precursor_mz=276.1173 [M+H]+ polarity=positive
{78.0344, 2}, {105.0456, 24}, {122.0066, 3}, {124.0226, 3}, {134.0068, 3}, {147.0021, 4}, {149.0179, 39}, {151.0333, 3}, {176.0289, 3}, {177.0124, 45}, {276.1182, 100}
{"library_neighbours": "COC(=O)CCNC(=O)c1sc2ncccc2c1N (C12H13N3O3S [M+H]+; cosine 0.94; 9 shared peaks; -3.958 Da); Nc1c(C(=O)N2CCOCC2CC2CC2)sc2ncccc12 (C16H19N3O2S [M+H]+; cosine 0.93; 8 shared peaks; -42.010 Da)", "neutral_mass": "275.1092", "formula": "C14H17N3OS", "fragments": "177.0124 C8H5N2OS+, 149.0179 C7H5N2S+, 147.0021 C7H3N2S+", "rdbe": "8", "smiles": "C1CCCC(NC(=O)c2sc3ncccc3c2N)C1", "instrument": "Bruker timsTOF Pro 2", "collision_energy": "stepped 20/40/60 eV", "ccs": "170.6"}
